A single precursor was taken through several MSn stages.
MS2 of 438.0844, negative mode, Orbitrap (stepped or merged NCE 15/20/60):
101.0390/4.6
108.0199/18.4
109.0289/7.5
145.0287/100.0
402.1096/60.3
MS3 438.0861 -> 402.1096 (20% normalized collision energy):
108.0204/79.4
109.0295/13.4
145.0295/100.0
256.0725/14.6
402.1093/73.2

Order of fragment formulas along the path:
C22H17ClN3O5- -(ClH)-> C22H16N3O5-
Identify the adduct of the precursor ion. [M+Cl]-. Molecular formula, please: C22H17N3O5. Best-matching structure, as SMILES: O=C(Nc1cnn(CC2COc3ccccc3O2)c1)c1cc(=O)c2ccccc2o1.
